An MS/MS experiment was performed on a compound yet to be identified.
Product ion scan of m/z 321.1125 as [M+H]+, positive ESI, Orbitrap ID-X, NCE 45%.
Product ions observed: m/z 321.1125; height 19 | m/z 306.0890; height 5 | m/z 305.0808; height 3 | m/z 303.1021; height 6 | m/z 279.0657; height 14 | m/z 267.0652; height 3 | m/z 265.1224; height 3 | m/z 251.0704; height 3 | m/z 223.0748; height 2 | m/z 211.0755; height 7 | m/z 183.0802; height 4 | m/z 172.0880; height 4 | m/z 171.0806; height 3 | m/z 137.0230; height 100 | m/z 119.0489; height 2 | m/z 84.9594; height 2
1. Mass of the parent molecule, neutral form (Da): 320.1049
2. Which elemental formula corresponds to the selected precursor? C20H17O4+
3. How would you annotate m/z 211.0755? C14H11O2+
4. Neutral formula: C20H16O4
5. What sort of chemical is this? Phenylpropanoids and polyketides > Isoflavonoids > Pyranoisoflavonoids
6. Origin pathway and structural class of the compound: Shikimates and Phenylpropanoids / Isoflavonoids / Isoflavones
7. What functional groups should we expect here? phenol, benzene ring
8. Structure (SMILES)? c1(O)ccc2c(=O)c(-c3ccc4c(c3)C=CC(C)(C)O4)coc2c1
9. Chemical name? Corylin
10. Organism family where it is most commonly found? Fabaceae
